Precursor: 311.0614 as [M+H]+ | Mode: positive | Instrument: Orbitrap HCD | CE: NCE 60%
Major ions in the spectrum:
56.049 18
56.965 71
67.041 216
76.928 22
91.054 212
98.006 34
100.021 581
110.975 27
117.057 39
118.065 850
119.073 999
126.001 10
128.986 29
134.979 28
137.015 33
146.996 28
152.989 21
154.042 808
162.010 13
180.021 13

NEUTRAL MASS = 310.0543
DIAGNOSTIC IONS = 91.054 = benzyl/tropylium
FORMULA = C14H15ClN2O2S
GROUPS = methoxy, urea, benzene ring, thiophene, aryl chloride
SMILES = COC(CNC(=O)Nc1cccs1)c1ccccc1Cl
